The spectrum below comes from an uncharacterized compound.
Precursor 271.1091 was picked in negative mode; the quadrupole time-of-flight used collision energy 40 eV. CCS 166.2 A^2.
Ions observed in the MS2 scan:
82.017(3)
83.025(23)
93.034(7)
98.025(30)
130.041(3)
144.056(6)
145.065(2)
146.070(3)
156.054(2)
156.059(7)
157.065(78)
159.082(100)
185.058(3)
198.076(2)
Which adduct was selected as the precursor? [M-H]-. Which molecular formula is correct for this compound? C15H16N2O3. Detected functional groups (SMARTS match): amide, phenol, benzene ring. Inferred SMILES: o1cc(NC(=O)CC(c2ccc(O)cc2)C2CC2)cn1.
